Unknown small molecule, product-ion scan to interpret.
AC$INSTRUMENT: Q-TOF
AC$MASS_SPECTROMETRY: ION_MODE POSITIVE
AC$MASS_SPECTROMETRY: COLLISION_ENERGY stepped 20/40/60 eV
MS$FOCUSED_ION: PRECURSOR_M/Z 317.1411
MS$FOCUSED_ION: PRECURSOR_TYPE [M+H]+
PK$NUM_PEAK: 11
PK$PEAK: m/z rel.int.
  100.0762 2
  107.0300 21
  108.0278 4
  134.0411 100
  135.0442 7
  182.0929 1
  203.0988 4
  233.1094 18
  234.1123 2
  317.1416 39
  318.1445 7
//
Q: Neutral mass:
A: 316.1336
Q: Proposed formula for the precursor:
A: C16H18FN4O2+
Q: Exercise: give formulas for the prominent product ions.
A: 233.1094 C13H14FN2O+, 203.0988 C12H12FN2+, 134.0411 C8H5FN+, 107.0300 C7H4F+
Q: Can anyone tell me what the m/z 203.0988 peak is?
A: C12H12FN2+
Q: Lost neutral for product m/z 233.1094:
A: C3H4N2O
Q: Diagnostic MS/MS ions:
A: 100.0762 = methylene-morpholinium
Q: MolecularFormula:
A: C16H17FN4O2
Q: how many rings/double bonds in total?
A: 10
Q: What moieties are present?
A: tertiary amine; nitrile; benzene ring; morpholine; aryl fluoride
Q: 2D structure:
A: Cc1noc(C2CN(Cc3ccc(F)c(C#N)c3)CC(C)O2)n1
Q: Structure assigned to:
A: 2-fluoro-5-{[(2R,6R)-2-methyl-6-(3-methyl-1,2,4-oxadiazol-5-yl)morpholin-4-yl]methyl}benzonitrile
